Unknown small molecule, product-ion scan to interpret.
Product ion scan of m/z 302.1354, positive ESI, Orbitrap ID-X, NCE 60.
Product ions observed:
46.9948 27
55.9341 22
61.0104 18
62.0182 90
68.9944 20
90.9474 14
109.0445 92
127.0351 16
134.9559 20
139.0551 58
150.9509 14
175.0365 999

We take [M+H]+, so the intact neutral weighs 302.1354 - 1.0073 = 301.1281 Da.
Accurate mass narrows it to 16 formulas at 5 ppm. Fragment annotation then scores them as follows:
C13H23N3OS2 -0.4 ppm, 83%
C15H18F3NO2 -2.8 ppm, 85%
C10H24FN3O2S2 -4.2 ppm, 82%
Explained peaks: C15H18F3NO2 ties C13H23N3OS2. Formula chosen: C15H18F3NO2 (-2.8 ppm, RDBE 6).
Observed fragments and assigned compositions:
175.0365 C8H6F3O+, loss of C7H13NO
139.0551 C8H8FO+, loss of C7H11F2NO
Compound: 8-{[4-(trifluoromethoxy)phenyl]methyl}-8-azabicyclo[3.2.1]octan-3-ol. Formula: C15H18F3NO2. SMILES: OC1CC2CCC(C1)N2Cc1ccc(OC(F)(F)F)cc1.
